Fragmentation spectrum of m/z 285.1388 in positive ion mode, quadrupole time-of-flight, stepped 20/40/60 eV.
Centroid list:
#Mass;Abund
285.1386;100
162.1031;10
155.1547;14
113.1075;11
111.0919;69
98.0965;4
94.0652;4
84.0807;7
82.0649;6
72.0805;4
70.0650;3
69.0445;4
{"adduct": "[M+H]+", "formula": "C12H20N4O2S", "smiles": "CC1CC(N2CCCC2)CN1S(=O)(=O)c1ncc[nH]1"}
